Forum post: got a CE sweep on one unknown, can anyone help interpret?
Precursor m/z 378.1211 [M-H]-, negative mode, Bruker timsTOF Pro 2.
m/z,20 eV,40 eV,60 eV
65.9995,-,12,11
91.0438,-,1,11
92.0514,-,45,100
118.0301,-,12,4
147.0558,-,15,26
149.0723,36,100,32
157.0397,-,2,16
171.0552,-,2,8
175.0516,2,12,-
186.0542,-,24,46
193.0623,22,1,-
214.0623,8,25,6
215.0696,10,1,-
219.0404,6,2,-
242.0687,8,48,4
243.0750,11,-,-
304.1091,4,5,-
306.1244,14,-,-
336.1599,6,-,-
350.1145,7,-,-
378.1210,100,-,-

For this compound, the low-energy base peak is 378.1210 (C19H16N5O4-) and the high-energy base peak is 92.0514 (C6H6N-).
Formula: C19H17N5O4
Smiles: c1c(C(=O)Nc2ccc(C(=O)NCC(=O)O)cc2)nnn1Cc1ccccc1
